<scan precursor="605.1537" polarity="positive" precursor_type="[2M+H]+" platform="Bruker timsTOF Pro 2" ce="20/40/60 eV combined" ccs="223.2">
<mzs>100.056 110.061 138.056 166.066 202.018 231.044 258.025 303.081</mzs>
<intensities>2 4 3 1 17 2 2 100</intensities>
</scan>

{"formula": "C12H15FN2O4S", "fragments": "110.061 C6H8NO+", "smiles": "CN(C)S(=O)(=O)c1ccc(C(=O)N2CCC=C(F)C2)o1"}
